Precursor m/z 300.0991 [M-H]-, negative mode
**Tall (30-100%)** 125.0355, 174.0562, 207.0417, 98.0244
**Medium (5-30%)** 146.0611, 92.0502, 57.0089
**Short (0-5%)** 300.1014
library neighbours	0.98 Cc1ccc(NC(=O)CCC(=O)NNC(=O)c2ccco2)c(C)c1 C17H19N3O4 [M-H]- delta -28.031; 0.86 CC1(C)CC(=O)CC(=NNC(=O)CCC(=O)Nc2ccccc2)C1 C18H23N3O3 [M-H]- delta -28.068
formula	C15H15N3O4
groups	amide, benzene ring, furan
smiles	O=C(CCC(=O)Nc1ccccc1)NNC(=O)c1ccco1
instrument	Orbitrap ID-X
collision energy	30% (normalized)
